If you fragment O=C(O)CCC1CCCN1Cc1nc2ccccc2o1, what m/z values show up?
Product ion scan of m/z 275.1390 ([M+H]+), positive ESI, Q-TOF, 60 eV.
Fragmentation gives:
77.0392 [0.188] = C6H5+ / 79.0551 [0.583] = C6H7+ / 81.0707 [1.000] = C6H9+ / 84.0814 [0.161] = C5H10N+ / 85.0655 [0.215] = C5H9O+ / 91.0548 [0.078] = C7H7+ / 94.0662 [0.077] = C6H8N+ / 96.0815 [0.276] = C6H10N+ / 104.0495 [0.082] = C7H6N+ / 109.0657 [0.179] = C7H9O+ / 110.0966 [0.145] = C7H12N+ / 120.0450 [0.089] = C7H6NO+ / 126.0917 [0.266] = C7H12NO+ / 132.0446 [0.129] = C8H6NO+ / 138.0915 [0.071] = C8H12NO+ / 156.1027 [0.159] = C8H14NO2+
